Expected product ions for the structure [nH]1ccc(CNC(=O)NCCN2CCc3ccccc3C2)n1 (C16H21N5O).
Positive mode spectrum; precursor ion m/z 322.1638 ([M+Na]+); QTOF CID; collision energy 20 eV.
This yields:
mz,intensity,formula
126.034,5,
133.087,4,
179.088,3,
193.059,5,
199.120,99,C11H16N2Na+
201.120,4,
259.138,5,
322.166,100,C16H21N5NaO+
